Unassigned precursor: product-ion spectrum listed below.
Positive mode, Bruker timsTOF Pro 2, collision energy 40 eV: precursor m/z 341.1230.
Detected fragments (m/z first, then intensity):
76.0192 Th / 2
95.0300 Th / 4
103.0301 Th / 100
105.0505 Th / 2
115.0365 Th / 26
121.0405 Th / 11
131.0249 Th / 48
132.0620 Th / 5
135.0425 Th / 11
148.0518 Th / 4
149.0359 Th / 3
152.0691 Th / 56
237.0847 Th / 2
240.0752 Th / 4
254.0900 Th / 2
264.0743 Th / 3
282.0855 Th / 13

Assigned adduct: [M+H]+. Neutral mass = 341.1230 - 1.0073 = 340.1157 Da.
Mass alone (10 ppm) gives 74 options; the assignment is C15H15F3N4O2, error +3.0 ppm, RDBE 9.
Fragment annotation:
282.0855 C13H11F3N3O+, loss of C2H5NO
240.0752 C11H9F3N3+, loss of C4H7NO2
152.0691 C6H9F3N+, loss of C9H7N3O2
135.0425 C6H6F3+, loss of C9H10N4O2
132.0620 C6H8F2N+, loss of C9H8FN3O2
Rough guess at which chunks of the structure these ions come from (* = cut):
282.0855 *C1CCC(C(F)(F)F)N(C(=O)c2ccc(C#N)cn2)C1
152.0691 *C1CCC(C(F)(F)F)N(*)C1
The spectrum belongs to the C15H15F3N4O2 compound CC(=O)NC1CCC(C(F)(F)F)N(C(=O)c2ccc(C#N)cn2)C1.
